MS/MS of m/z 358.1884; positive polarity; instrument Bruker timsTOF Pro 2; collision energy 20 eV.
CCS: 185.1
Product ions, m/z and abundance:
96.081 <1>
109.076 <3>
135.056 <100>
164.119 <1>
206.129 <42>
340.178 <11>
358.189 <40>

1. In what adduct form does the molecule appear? [M+H]+
2. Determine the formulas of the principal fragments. 340.178 C18H22N5O2+; 206.129 C11H16N3O+; 135.056 C7H7N2O+
3. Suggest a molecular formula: C18H23N5O3
4. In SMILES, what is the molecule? C1N(C(=O)c2cnn3c2CCC3)CCCC1(O)Cc1nc(C2CC2)no1
